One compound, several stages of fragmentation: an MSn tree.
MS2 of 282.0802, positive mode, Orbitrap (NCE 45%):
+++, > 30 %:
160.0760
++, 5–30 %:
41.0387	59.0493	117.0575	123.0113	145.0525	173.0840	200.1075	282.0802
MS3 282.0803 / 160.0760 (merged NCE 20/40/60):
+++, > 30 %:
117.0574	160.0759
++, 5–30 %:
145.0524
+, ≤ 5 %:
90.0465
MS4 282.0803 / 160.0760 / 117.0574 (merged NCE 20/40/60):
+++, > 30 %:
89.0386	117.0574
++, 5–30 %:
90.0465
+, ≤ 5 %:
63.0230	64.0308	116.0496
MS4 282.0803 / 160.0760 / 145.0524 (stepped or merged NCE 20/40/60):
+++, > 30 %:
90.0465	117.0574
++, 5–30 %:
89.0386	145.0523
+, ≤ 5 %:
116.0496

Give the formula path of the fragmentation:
C13H16NO4S+, minus C3H6O3S gives C10H10NO+, minus C2H3O gives C8H7N+
C13H16NO4S+, minus C3H6O3S gives C10H10NO+, minus CH3 gives C9H7NO+
adduct	[M]+
formula	C13H16NO4S+
smiles	COc1ccc2c(ccc[n+]2CCCS(=O)(=O)O)c1
